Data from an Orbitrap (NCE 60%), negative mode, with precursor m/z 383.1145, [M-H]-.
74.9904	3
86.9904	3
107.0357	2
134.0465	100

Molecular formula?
C14H20N6O5S
What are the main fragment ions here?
86.9904 C3H3OS-, 74.9904 C2H3OS-
The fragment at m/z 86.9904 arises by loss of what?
C11H16N6O4
NP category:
Carbohydrates / Nucleosides
Report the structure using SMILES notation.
Nc1ncnc2c1ncn2C1OC(CSCCC(N)C(=O)O)C(O)C1O
Substance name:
S-adenosylhomocysteine
